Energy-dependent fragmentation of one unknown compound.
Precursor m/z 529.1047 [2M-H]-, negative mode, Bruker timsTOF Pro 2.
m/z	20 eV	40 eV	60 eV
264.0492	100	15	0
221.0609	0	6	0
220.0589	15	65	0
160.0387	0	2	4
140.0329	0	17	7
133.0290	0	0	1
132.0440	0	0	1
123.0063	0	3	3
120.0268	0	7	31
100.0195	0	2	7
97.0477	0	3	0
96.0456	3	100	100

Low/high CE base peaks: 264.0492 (C10H9F3NO4-) / 96.0456 (C5H6NO-).
FRAGMENTS	264.0492 C10H9F3NO4-; 220.0589 C9H9F3NO2-; 140.0329 C4H5F3NO-; 120.0268 C4H4F2NO-; 96.0456 C5H6NO-
FORMULA	C10H10F3NO4
SMILES	C(CC(=O)NCc1ccc(C(=O)O)o1)C(F)(F)F
